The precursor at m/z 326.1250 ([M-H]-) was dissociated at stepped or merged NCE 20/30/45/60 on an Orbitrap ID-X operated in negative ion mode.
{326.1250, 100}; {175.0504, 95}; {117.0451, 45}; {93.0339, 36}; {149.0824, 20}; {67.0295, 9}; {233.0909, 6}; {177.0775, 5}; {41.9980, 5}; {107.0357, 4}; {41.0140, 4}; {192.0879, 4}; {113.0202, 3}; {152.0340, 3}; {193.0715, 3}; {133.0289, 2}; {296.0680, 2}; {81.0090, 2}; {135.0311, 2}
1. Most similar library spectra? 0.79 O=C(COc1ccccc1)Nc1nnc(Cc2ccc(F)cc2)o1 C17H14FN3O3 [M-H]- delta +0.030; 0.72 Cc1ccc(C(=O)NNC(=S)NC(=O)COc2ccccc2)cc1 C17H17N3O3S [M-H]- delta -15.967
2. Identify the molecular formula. C16H17N5O3
3. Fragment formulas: 177.0775 C8H9N4O-, 149.0824 C7H9N4-, 93.0339 C6H5O-, 67.0295 C3H3N2-, 41.9980 CNO-
4. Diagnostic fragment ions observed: 41.9980 = cyanate
5. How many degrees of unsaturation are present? 11
6. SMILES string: c1ccccc1OCC(=O)Nc1nnc(-c2ccnn2C(C)C)o1
